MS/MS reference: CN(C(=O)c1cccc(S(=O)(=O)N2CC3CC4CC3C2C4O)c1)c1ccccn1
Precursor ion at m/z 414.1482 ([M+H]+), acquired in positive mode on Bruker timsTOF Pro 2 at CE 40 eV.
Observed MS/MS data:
+++ [above 30% of base peak]: m/z 120.081, 121.089, 211.087, 227.082, 252.033, 319.112
++ [5-30%]: m/z 121.029, 182.028, 184.076, 184.991, 247.054, 301.101
